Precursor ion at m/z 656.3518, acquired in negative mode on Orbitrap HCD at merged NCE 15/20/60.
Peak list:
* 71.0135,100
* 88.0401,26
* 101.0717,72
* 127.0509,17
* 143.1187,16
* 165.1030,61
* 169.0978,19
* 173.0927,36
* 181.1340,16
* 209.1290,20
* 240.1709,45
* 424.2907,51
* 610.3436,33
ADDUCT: [M+HCOO]-
NEUTRAL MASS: 611.3530
PRECURSOR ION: C30H50N5O11-
NEUTRAL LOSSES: CH2O2 (formic acid from the adduct) to 610.3436
FORMULA: C29H49N5O9
RDBE: 8
GROUPS: lactone, lactam, alcohol, pyrrolidine
SMILES: CCC(C)C1NC(=O)C2CCCN2C(=O)C(CC(O)CO)OC(=O)CCNC(=O)C(C)N(C)C(=O)C(C(C)C)N(C)C1=O
NAME: Destruxin Ed1
